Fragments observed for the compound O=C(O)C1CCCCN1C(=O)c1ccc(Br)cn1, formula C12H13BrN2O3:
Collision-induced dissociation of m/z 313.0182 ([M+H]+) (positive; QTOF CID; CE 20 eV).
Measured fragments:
> 30 %: 267.0135
5–30 %: 183.9398 / 295.0085 / 313.0193
